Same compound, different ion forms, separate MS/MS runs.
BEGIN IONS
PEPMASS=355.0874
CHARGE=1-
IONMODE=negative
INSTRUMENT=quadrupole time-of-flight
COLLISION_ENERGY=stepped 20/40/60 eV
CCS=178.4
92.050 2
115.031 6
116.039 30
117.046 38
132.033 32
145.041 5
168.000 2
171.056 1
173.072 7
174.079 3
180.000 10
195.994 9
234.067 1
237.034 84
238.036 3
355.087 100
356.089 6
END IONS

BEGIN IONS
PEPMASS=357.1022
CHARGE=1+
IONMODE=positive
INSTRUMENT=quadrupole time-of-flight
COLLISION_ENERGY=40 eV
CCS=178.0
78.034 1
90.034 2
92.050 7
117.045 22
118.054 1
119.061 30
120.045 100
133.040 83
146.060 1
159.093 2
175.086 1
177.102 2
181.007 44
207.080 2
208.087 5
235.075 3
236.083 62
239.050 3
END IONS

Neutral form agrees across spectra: 356.0947 from 355.0874 as [M-H]-, 356.0949 from 357.1022 as [M+H]+.
Question: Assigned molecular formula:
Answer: C17H16N4O3S
Question: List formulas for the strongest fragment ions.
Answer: from the [M+H]+ precursor, 181.007 C7H5N2O2S+; 133.040 C7H5N2O+; 120.045 C7H6NO+; 119.061 C7H7N2+; 117.045 C7H5N2+
Question: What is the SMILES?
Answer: C=CCNC(=O)c1ccccc1NS(=O)(=O)c1c[nH]c2ncccc12
Question: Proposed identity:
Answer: N-(prop-2-en-1-yl)-2-{1H-pyrrolo[2,3-b]pyridine-3-sulfonamido}benzamide
